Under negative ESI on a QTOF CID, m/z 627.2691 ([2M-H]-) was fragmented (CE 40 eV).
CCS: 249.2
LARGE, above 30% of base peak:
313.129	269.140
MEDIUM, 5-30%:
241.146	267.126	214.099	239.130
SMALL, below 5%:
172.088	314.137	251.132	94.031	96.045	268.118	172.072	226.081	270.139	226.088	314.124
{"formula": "C16H18N4O3", "fragments": "313.129 C16H17N4O3-; 269.140 C15H17N4O-; 241.146 C14H17N4-", "smiles": "Cc1nc(C)n(-c2ccc(C(=O)N(CC(=O)O)C3CC3)cc2)n1"}
